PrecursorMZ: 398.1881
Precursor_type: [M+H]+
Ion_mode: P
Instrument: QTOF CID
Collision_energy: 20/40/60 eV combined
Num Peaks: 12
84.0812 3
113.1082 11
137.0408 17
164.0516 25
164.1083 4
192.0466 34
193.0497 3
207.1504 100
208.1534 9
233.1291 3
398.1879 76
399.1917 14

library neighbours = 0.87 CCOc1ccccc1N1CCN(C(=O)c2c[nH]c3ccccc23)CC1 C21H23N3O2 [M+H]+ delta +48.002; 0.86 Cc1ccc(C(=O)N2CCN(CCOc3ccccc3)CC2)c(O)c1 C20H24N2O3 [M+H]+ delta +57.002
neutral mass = 397.1802
formula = C22H24FN3O3
precursor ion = C22H25FN3O3+
fragments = 192.0466 C10H7FNO2+; 164.0516 C9H7FNO+; 113.1082 C6H13N2+
rdbe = 12
smiles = COc1ccc(F)c2[nH]c(C(=O)N3CCN(CCOc4ccccc4)CC3)cc12
name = 7-fluoro-4-methoxy-2-[4-(2-phenoxyethyl)piperazine-1-carbonyl]-1H-indole
